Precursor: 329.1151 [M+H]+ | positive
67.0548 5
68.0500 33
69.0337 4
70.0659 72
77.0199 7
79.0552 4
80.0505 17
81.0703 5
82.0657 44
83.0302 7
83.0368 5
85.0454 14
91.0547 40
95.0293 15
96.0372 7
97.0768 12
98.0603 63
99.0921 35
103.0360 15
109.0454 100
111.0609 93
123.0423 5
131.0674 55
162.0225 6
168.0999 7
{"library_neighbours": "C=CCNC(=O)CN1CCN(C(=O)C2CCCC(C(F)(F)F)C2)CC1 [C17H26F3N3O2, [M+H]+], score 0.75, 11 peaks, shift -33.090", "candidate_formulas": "C12H19F3N2O3S (+3.0 ppm), C13H26FO2PS2 (-5.4 ppm), C11H21FN2O6S (-8.0 ppm); 68 CHNOPSFCl formulas within 10 ppm", "formula": "C12H19F3N2O3S", "smiles": "CN1CCC(C(=O)NC2(C(F)(F)F)CCCCC2)S1(=O)=O", "instrument": "Bruker timsTOF Pro 2", "collision_energy": "60 eV", "ccs": "167.5"}
